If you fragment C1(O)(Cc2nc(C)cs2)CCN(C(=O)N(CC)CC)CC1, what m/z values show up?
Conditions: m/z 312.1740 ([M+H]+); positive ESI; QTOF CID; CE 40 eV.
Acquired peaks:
72.045:30[C3H6NO+] 100.076:40[C5H10NO+] 112.022:20[C5H6NS+] 151.045:9[C8H9NS+] 164.053:12[C9H10NS+] 166.069:100[C9H12NS+] 178.069:28[C10H12NS+] 221.075:10[C11H13N2OS+]
Ion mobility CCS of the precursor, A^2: 168.7
